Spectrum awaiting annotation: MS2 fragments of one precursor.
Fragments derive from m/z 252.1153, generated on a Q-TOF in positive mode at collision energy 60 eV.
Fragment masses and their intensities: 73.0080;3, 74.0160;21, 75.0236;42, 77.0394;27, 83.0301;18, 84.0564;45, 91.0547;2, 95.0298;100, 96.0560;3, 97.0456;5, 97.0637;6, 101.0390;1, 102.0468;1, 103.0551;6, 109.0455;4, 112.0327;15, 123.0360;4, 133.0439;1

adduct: [M+H]+
neutral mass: 251.1070
precursor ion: C12H15FN3O2+
fragments: 109.0455 C7H6F+, 97.0456 C6H6F+, 95.0298 C6H4F+, 84.0564 C3H6N3+, 83.0301 C5H4F+
diagnostic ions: 109.0455 = fluorobenzyl
formula: C12H14FN3O2
rdbe: 7
groups: alcohol, benzene ring, aryl fluoride
smiles: c1cc(F)ccc1OCC(O)Cn1cc(C)nn1
